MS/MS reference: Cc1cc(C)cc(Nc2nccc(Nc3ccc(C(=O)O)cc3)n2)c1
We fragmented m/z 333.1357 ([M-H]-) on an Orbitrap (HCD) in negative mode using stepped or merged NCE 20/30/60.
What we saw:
+++ 30-100%: 145.076 333.133 [C19H17N4O2-]
++ 5-30%: 289.144 [C18H17N4-] 187.050 67.029
